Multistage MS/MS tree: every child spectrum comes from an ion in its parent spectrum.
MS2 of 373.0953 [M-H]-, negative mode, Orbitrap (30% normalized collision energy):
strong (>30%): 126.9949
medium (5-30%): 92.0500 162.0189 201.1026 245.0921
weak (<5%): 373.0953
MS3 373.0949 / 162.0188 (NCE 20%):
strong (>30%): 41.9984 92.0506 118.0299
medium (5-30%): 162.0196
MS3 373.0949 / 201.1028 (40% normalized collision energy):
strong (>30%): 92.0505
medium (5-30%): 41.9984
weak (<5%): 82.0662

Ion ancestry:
C19H18ClN2O4-, minus C11H14ClNO gives C8H4NO3-
C19H18ClN2O4-, minus C7H5ClO3 gives C12H13N2O-
Q: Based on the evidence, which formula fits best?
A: C19H19ClN2O4
Q: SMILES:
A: O=C(O)c1cccc(NC(=O)N2CCC(Oc3ccccc3Cl)CC2)c1
